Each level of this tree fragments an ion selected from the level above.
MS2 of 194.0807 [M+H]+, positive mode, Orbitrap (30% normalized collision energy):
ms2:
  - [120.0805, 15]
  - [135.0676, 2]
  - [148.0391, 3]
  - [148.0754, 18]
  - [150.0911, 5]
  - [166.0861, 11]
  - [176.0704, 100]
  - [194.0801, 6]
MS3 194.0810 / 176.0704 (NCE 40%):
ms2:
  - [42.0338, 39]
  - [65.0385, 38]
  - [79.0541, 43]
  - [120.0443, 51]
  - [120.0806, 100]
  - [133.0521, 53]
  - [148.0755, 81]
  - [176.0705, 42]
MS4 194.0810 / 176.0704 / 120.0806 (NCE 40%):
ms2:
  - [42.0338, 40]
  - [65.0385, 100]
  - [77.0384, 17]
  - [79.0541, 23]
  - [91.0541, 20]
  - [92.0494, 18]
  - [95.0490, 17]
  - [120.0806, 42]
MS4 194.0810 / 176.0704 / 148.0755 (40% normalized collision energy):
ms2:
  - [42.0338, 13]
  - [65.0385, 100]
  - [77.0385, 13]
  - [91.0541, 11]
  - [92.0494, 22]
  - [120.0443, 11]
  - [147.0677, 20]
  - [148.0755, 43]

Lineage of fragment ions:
C10H12NO3+, minus H2O gives C10H10NO2+, minus C2O2 gives C8H10N+
C10H12NO3+, minus H2O gives C10H10NO2+, minus CO gives C9H10NO+
Formula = C10H11NO3
Smiles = c12c(C(=O)O)cccc1N(C)CCO2
